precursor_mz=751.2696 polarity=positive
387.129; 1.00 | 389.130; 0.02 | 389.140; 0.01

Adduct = [2M+Na]+
Formula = C19H19F3N2O2
Instrument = Bruker timsTOF Pro 2
Collision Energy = 40 eV
Ccs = 270.6
